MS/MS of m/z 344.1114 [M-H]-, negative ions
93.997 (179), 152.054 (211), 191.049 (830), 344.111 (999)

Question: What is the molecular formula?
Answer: C14H23N3O3S2
Question: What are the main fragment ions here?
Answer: 191.049 C6H11N2O3S-; 152.054 C8H10NS-; 93.997 CH4NO2S-
Question: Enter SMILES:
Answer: CC(C)(CNC(=O)N1CCCC1c1cccs1)NS(C)(=O)=O
Question: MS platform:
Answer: Bruker timsTOF Pro 2
Question: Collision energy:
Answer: 20 eV
Question: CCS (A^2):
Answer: 179.4
